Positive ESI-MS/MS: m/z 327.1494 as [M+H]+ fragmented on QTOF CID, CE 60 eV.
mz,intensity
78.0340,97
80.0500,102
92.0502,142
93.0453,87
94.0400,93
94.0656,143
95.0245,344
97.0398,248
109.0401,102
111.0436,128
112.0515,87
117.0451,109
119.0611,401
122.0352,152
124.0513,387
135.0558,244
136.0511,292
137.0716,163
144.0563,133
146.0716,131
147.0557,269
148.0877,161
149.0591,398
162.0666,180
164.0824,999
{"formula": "C14H22N4O3S", "smiles": "CCNS(=O)(=O)C1CCN(c2nccnc2OC2CCC2)C1", "name": "1-(3-cyclobutoxypyrazin-2-yl)-N-ethylpyrrolidine-3-sulfonamide"}
